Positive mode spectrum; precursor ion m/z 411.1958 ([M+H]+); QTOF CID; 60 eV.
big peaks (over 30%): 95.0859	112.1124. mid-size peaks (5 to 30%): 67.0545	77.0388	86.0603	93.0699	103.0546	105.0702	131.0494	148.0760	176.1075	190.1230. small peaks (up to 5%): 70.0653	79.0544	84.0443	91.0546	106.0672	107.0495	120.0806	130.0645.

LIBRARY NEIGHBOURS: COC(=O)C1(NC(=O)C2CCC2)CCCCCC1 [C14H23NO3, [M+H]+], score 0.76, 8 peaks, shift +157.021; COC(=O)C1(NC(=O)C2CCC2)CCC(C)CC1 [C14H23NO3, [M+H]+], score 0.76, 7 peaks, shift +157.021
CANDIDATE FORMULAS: C19H28FN4O3P (+0.5 ppm), C20H30N2O5S (+2.4 ppm), C22H27N4O2P (+3.3 ppm); 119 CHNOPSFCl formulas within 10 ppm
FORMULA: C20H30N2O5S
FRAGMENTS: 112.1124 C7H14N+; 103.0546 C8H7+; 95.0859 C7H11+
RDBE: 7
SMILES: CC1(CO)CCCC1NC(=O)CCc1ccc(S(=O)(=O)N2CCOCC2)cc1
NAME: N-[2-(hydroxymethyl)-2-methylcyclopentyl]-3-[4-(morpholine-4-sulfonyl)phenyl]propanamide
